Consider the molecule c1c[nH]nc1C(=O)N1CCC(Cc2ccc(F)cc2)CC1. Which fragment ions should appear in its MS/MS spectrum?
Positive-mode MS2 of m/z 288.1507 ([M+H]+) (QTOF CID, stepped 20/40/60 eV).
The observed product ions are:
95.0244;100, 109.0452;8, 194.1345;25, 288.1511;86.
